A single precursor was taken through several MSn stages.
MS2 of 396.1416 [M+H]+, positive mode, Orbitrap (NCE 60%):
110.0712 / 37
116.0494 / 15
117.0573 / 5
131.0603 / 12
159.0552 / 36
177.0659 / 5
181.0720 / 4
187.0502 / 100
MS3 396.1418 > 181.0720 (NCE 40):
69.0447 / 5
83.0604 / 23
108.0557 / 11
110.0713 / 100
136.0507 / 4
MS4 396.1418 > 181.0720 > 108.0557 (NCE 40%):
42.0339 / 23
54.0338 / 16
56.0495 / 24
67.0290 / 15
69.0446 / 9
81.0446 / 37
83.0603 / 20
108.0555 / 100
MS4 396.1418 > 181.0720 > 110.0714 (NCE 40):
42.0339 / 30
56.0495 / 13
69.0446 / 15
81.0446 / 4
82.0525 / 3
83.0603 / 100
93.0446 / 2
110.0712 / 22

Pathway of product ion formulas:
C18H18N7O4+ -(C11H9N3O2)-> C7H9N4O2+ -(C2H3NO2)-> C5H6N3+
C18H18N7O4+ -(C11H9N3O2)-> C7H9N4O2+ -(C2HNO2)-> C5H8N3+
{"formula": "C18H17N7O4", "smiles": "Cn1ccnc1C1(CNC(=O)c2ccc(-n3cc[nH]c3=O)cc2)NC(=O)NC1=O"}
